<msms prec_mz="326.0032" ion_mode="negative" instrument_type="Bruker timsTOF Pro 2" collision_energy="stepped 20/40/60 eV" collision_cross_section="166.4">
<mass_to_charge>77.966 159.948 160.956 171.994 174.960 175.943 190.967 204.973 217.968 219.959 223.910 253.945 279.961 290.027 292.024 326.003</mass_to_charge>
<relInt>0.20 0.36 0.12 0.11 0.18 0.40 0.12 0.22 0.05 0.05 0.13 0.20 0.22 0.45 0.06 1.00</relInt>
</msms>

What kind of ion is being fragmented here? [M-H]-. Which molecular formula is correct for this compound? C11H15Cl2NO4S. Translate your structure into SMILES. CCC(CO)NS(=O)(=O)c1ccc(Cl)c(Cl)c1OC. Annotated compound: 3,4-dichloro-N-(1-hydroxybutan-2-yl)-2-methoxybenzene-1-sulfonamide.
